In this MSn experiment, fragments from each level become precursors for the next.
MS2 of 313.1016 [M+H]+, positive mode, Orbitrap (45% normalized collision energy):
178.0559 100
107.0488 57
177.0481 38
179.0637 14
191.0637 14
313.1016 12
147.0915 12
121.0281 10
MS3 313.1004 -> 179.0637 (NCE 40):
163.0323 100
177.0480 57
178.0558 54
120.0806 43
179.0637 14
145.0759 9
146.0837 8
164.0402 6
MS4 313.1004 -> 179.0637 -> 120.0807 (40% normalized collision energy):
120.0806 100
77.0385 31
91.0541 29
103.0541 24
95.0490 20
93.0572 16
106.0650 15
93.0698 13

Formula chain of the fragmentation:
C17H17N2O2S+ -(C8H6O2)-> C9H11N2S+ -(CHNS)-> C8H10N+
- Determine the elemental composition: C17H16N2O2S
- SMILES: Cc1cc2nc(SCC(=O)c3ccc(O)cc3)[nH]c2cc1C
- Molecule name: 2-[(5,6-dimethyl-1H-benzimidazol-2-yl)sulfanyl]-1-(4-hydroxyphenyl)ethanone
